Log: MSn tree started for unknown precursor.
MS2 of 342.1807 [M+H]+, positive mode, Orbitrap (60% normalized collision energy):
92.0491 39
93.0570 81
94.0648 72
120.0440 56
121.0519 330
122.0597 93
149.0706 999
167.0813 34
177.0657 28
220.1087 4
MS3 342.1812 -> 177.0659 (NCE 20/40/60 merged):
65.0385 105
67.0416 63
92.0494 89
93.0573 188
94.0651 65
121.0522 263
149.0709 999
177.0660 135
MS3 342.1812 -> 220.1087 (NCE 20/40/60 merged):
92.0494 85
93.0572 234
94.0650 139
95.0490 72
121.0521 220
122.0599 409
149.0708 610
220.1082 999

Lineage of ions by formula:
C19H24N3O3+ -(C10H15NO)-> C9H9N2O2+
C19H24N3O3+ -(C8H10O)-> C11H14N3O2+
{"formula": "C19H23N3O3", "smiles": "n1c(C2CC2)ccc(=O)n1CC(=O)NCCOc1cc(C)cc(C)c1"}
